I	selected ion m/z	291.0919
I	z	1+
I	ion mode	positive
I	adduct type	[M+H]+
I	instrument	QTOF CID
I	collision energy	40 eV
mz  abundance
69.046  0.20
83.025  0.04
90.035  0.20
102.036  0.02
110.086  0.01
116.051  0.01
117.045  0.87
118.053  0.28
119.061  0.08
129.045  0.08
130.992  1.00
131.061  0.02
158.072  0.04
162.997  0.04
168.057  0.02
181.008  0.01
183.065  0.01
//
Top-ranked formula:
C13H14N4O2S
Anyone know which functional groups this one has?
aniline nitrogen; nitrile; sulfonamide; benzene ring; pyrazole
Suggested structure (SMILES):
O=S(=O)(Nc1ccccc1C#N)c1cnn(C(C)C)c1
